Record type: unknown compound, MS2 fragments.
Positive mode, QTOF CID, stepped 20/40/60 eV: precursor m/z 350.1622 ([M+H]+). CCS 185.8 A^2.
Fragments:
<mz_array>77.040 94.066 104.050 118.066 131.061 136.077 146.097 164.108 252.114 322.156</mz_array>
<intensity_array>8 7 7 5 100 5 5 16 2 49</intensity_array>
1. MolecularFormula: C19H19N5O2
2. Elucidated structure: c1(CC(=O)N(c2ccccc2)C2CCOC2)ccc(-n2cnnn2)cc1
